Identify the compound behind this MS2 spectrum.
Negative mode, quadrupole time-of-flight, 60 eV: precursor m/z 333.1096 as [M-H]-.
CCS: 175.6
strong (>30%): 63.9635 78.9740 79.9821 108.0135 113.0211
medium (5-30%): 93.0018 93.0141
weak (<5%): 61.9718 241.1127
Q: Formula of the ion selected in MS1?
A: C14H19F2N2O3S-
Q: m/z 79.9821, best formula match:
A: H2NO2S-
Q: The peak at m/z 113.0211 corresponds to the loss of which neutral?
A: C8H16N2O3S
Q: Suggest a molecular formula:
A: C14H20F2N2O3S
Q: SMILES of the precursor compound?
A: CCS(=O)(=O)NCC(=O)NC(c1ccc(F)c(F)c1)C(C)C
